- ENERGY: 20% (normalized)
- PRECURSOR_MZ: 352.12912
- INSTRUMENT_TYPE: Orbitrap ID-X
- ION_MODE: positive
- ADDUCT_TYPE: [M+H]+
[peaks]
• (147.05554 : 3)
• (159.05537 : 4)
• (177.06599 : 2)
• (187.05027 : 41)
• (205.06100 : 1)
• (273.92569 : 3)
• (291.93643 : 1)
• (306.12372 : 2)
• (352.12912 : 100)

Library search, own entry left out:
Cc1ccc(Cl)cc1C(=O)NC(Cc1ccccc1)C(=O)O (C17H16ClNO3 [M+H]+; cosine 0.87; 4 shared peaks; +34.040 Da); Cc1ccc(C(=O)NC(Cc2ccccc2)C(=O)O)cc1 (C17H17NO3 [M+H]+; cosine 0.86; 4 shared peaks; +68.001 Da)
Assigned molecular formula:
C19H17N3O4
Annotate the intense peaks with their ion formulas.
187.05027 C10H7N2O2+; 159.05537 C9H7N2O+; 147.05554 C8H7N2O+
What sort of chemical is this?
Organic acids and derivatives > Carboxylic acids and derivatives > Amino acids, peptides, and analogues
Translate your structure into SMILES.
O=C(Cn1cnc2ccccc2c1=O)NC(Cc1ccccc1)C(=O)O
